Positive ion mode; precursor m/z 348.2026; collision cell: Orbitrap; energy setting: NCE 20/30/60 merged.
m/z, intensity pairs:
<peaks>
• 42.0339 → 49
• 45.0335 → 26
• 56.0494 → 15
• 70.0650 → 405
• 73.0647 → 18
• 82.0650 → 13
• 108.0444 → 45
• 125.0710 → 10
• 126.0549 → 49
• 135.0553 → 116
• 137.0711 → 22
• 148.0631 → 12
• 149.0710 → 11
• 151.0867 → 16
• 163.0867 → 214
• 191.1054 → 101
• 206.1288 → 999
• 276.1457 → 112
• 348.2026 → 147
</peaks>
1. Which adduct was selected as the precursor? [M+H]+
2. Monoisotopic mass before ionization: 347.1957
3. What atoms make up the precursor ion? C17H26N5O3+
4. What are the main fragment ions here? 276.1457 C13H18N5O2+, 206.1288 C11H16N3O+, 163.0867 C9H11N2O+, 135.0553 C7H7N2O+, 70.0650 C4H8N+
5. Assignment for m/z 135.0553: C7H7N2O+
6. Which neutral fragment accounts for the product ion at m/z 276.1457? C4H8O
7. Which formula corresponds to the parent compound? C17H25N5O3
8. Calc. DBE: 8
9. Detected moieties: methoxy; tertiary amine; pyridine; piperazine
10. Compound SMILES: C1CN(c2cncc(OC)c2)CCN1Cc1nc(C(C)OCC)no1
